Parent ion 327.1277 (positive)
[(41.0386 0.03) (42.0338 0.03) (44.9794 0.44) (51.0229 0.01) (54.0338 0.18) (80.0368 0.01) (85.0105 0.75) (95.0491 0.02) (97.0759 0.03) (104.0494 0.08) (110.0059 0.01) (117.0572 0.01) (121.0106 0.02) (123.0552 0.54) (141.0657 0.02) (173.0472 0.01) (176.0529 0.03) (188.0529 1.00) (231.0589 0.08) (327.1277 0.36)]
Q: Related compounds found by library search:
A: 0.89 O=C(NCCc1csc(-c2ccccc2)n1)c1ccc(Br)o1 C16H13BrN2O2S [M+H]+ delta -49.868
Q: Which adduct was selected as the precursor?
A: [M+H]+
Q: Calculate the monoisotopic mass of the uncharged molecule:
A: 326.1201
Q: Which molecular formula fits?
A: C17H18N4OS
Q: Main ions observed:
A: 231.0589 C12H11N2OS+; 188.0529 C11H10NS+; 176.0529 C10H10NS+; 123.0552 C6H7N2O+; 97.0759 C5H9N2+; 54.0338 C3H4N+; 42.0338 C2H4N+
Q: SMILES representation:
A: Cc1cc(C(=O)NCCc2csc(-c3ccccc3)n2)n(C)n1
Q: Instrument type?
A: Orbitrap ID-X, MSn scans merged into one pseudo-MS2
Q: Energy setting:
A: stepped or merged NCE 20/30/40/60
